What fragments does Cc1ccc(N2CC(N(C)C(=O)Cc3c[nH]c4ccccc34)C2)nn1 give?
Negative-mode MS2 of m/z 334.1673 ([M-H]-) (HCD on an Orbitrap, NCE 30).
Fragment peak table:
mz,intensity,formula
108.0565,100,C5H6N3-
122.0721,21,C6H8N3-
128.0506,18,C9H6N-
142.0659,25,C10H8N-
148.0876,48,C8H10N3-
168.0819,12,
170.0610,25,C11H8NO-
185.0716,19,C11H9N2O-
187.0874,83,C11H11N2O-
209.0722,18,C13H9N2O-
213.1035,13,C13H13N2O-
223.0889,12,
334.1672,35,C19H20N5O-
